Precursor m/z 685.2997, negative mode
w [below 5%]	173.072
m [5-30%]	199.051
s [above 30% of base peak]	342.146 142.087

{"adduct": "[2M-H]-", "neutral_mass": "343.1532", "formula": "C18H21N3O4", "fragments": "342.146 C18H20N3O4-; 199.051 C11H7N2O2-; 142.087 C7H12NO2-", "groups": "carboxylic acid, amide, benzene ring, piperidine", "smiles": "CC1CC(C(=O)O)CN(C(=O)Cc2nn(C)c(=O)c3ccccc23)C1", "name": "5-methyl-1-[2-(3-methyl-4-oxo-3,4-dihydrophthalazin-1-yl)acetyl]piperidine-3-carboxylic acid", "instrument": "Bruker timsTOF Pro 2", "collision_energy": "stepped 20/40/60 eV", "ccs": "249.9"}
